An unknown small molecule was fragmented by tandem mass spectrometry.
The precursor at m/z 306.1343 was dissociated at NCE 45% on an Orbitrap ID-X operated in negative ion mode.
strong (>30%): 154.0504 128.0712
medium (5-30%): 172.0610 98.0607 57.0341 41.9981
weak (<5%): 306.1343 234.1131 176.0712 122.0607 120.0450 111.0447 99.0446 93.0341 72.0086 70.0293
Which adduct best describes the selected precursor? [M-H]-. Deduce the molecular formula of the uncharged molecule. C16H21NO5. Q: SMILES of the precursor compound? CCOc1ccccc1CNC(=O)C1CC(C)C(C(=O)O)O1.
